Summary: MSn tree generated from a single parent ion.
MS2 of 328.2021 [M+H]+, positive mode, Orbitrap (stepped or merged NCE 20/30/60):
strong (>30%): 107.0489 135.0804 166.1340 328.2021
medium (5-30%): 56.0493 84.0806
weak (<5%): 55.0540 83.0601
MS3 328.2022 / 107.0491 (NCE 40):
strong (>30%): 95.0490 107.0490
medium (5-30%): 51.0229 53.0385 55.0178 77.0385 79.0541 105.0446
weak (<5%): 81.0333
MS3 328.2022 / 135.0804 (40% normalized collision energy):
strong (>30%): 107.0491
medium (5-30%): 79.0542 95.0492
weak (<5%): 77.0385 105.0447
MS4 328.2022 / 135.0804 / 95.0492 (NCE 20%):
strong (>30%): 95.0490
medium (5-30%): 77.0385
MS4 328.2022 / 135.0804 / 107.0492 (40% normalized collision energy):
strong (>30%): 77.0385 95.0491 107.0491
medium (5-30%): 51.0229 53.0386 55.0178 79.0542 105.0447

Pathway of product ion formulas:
C19H26N3O2+, minus C12H19N3O gives C7H7O+
C19H26N3O2+, minus C10H15N3O gives C9H11O+, minus C3H4 gives C6H7O+
C19H26N3O2+, minus C10H15N3O gives C9H11O+, minus C2H4 gives C7H7O+
FORMULA: C19H25N3O2
SMILES: CCOc1ccc(CC(=O)N2CCC(c3ccnn3C)CC2)cc1
